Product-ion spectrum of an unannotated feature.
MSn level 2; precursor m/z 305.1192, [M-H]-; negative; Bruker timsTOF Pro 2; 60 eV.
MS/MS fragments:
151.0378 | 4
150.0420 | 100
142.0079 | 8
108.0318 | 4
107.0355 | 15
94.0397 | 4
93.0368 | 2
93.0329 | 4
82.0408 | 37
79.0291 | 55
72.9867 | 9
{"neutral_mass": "306.1263", "precursor_ion": "C13H17N6OS-", "fragments": "142.0079 C4H4N3OS-, 107.0355 C4H3N4-, 82.0408 C3H4N3-", "formula": "C13H18N6OS", "rdbe": "8", "groups": "amide", "smiles": "Cc1n[nH]nc1C(=O)Nc1nnc(CC2CCCCC2)s1"}
